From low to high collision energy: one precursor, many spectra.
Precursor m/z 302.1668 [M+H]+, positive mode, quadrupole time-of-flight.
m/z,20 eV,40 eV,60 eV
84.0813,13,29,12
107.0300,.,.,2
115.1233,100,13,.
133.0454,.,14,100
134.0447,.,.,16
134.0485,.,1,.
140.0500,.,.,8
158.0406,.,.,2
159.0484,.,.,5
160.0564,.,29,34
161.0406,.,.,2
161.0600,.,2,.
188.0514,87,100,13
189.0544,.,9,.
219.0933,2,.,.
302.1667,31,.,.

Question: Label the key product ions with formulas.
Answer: 188.0514 C11H7FNO+, 160.0564 C10H7FN+, 115.1233 C6H15N2+, 84.0813 C5H10N+
Question: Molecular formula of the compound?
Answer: C17H20FN3O
Question: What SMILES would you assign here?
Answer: CNC1CCN(C(=O)c2c[nH]cc2-c2ccc(F)cc2)CC1
